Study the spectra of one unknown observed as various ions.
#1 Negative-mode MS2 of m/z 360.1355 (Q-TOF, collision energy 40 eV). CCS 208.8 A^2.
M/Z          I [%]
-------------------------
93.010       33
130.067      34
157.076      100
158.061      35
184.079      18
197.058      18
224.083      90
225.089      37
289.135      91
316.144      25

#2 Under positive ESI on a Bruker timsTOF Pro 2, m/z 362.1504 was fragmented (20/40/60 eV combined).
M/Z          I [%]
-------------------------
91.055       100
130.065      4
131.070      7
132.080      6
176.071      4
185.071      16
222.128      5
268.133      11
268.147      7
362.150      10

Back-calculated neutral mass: 361.1428 from 360.1355 as [M-H]-, 361.1431 from 362.1504 as [M+H]+.
What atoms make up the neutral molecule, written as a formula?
C21H19N3O3
Fragment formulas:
from the [M+H]+ precursor, 185.071 C11H9N2O+, 176.071 C10H10NO2+, 132.080 C9H10N+, 130.065 C9H8N+, 91.055 C7H7+
Annotation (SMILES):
O=C(O)C1Cc2ccccc2CN1C(=O)c1cnn(Cc2ccccc2)c1
